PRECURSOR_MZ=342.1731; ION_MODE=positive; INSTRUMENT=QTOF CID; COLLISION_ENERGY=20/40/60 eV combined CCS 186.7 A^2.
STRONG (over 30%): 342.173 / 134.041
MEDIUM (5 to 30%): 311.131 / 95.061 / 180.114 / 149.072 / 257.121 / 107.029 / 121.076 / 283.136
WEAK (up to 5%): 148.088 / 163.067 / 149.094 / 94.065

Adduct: [M+H]+
Formula: C18H20FN5O
Smiles: CNC(=O)C1CN(Cc2cc(C#N)ccc2F)CC1c1cnn(C)c1
